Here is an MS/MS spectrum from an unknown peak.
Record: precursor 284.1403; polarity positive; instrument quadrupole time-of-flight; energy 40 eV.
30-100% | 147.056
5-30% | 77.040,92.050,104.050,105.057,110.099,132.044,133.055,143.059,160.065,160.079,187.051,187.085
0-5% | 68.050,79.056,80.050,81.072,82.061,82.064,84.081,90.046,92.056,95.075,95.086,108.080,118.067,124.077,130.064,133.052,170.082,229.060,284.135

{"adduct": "[M+H]+", "formula": "C16H17N3O2", "name": "2-(4-oxo-1,4-dihydrocinnolin-1-yl)-N,N-bis(prop-2-en-1-yl)acetamide", "smiles": "C=CCN(CC=C)C(=O)Cn1ncc(=O)c2ccccc21"}
